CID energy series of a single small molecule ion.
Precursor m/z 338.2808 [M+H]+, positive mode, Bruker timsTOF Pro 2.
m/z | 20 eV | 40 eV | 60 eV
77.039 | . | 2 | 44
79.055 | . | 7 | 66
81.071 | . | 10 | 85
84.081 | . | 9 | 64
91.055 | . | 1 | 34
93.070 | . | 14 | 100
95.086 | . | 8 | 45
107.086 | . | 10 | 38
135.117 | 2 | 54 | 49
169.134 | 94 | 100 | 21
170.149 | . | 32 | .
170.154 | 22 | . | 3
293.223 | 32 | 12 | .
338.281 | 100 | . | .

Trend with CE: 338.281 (C19H36N3O2+) dominant early, 93.070 (C7H9+) dominant late.
1. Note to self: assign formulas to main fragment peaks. 293.223 C17H29N2O2+, 170.154 C10H20NO+, 169.134 C9H17N2O+, 135.117 C10H15+, 107.086 C8H11+, 95.086 C7H11+, 93.070 C7H9+, 91.055 C7H7+
2. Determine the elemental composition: C19H35N3O2
3. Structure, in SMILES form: CN(C)C1CCCC(NC(=O)N2CC(O)CC2C2CCCCC2)C1
